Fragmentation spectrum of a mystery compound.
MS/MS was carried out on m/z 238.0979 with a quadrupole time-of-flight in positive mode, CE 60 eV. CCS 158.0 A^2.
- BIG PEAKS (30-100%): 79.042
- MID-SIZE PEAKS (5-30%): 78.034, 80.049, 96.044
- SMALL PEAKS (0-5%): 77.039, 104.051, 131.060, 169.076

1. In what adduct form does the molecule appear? [M+H]+
2. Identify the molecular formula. C14H11N3O
3. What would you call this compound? N-[4-(cyanomethyl)phenyl]pyridine-4-carboxamide
4. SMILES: N#CCc1ccc(NC(=O)c2ccncc2)cc1
